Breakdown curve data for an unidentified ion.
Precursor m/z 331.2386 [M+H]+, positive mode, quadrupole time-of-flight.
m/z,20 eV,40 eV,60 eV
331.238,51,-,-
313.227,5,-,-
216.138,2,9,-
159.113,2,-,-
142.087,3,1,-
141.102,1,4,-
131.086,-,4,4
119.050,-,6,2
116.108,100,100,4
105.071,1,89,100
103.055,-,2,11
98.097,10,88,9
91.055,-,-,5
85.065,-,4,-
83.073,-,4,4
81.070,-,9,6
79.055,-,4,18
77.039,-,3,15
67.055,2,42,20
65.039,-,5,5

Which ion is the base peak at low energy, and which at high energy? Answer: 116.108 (C6H14NO+) and 105.071 (C8H9+), respectively.
{"fragments": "116.108 C6H14NO+, 105.071 C8H9+, 103.055 C8H7+, 98.097 C6H12N+, 79.055 C6H7+, 77.039 C6H5+, 67.055 C5H7+", "formula": "C20H30N2O2", "smiles": "Cc1cccc(C2(CNC(=O)N(C)CC3CC(O)C3)CCCC2)c1"}
